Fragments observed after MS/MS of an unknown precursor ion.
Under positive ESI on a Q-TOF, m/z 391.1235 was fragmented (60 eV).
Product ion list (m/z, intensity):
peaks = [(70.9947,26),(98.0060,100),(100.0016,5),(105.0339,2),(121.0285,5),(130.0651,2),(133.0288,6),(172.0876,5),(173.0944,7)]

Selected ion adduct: [M+H]+
Neutral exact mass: 390.1150
Major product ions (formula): 172.0876 C10H10N3+; 133.0288 C8H5O2+; 121.0285 C7H5O2+; 98.0060 C4H4NS+
Formula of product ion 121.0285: C7H5O2+
Which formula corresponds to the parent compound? C21H18N4O2S
Double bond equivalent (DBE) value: 15
functional_groups: amide; benzene ring; pyrazole; thiazole
Annotated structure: Cc1cn(-c2ccccc2)nc1NC(=O)c1ccccc1OCc1cscn1
Which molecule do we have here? N-(4-methyl-1-phenyl-1H-pyrazol-3-yl)-2-[(1,3-thiazol-4-yl)methoxy]benzamide
